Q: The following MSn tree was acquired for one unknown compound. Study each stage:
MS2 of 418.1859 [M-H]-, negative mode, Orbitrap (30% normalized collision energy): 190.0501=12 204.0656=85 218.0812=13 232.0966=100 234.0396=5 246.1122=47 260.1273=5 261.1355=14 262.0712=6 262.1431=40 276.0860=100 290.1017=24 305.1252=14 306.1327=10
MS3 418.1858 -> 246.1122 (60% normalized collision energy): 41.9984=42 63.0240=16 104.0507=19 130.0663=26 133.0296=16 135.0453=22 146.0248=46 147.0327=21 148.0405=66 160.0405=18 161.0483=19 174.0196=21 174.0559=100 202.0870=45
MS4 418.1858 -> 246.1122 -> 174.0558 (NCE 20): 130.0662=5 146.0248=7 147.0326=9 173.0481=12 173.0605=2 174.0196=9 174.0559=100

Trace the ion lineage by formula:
C22H28NO7- -(C8H12O4)-> C14H16NO3- -(C4H8O)-> C10H8NO2-
Formula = C22H29NO7
Class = Amino acids, peptides, and analogues
Smiles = CCC(C)C(C(=O)O)N1Cc2c(OCC=C(C)C)c(C)c(OC)c(C(=O)O)c2C1=O
